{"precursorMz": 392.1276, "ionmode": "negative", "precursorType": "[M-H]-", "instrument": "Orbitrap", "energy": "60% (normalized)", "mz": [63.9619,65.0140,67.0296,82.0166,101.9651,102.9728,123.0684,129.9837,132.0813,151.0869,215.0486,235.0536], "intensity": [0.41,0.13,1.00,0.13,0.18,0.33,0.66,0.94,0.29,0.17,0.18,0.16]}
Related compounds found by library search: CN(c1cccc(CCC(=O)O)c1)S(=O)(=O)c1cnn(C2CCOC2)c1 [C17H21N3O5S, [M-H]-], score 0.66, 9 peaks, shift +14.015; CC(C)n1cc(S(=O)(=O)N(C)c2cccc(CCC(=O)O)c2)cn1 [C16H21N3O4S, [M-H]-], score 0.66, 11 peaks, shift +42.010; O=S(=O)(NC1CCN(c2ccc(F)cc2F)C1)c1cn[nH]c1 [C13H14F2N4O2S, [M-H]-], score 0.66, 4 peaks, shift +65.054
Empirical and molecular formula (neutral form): C18H23N3O5S
Assign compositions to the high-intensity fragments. 235.0536 C11H11N2O2S-; 215.0486 C8H11N2O3S-; 151.0869 C8H11N2O-; 132.0813 C9H10N-; 129.9837 C3H2N2O2S-; 123.0684 C7H9NO-; 67.0296 C3H3N2-; 63.9619 O2S-
What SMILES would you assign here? n1(C2CCOCC2)cc(S(=O)(=O)N(C)c2cccc(CCC(=O)O)c2)cn1
